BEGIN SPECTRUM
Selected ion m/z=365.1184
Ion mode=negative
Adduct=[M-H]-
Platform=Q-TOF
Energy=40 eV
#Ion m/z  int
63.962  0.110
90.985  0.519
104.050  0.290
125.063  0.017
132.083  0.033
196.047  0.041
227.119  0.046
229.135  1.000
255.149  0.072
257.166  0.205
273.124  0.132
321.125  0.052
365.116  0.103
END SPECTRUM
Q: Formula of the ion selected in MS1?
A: C17H21N2O5S-
Q: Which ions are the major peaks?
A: 273.124 C15H17N2O3-; 257.166 C16H21N2O-; 229.135 C14H17N2O-; 104.050 C7H6N-; 90.985 C2H3O2S-
Q: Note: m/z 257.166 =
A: C16H21N2O-
Q: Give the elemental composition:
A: C17H22N2O5S
Q: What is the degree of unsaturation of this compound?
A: 8
Q: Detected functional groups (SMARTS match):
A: carboxylic acid, amide, aniline nitrogen, sulfonamide, benzene ring
Q: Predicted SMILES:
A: O=C(NC1(C(=O)O)CCCCC1)c1cccc(N2CCCS2(=O)=O)c1
